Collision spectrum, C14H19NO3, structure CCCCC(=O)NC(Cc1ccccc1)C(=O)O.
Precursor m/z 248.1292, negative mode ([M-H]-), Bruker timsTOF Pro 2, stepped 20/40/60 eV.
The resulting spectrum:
| MZ | INTENSITY | assignment |
| ---: | ---: | ---: |
| 72.009 | 2 | C2H2NO2- |
| 91.055 | 19 | C7H7- |
| 100.077 | 21 | C5H10NO- |
| 103.055 | 12 | C8H7- |
| 112.077 | 9 | C6H10NO- |
| 147.045 | 31 | C9H7O2- |
| 164.072 | 100 | C9H10NO2- |
| 248.130 | 50 | C14H18NO3- |
CCS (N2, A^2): 162.1
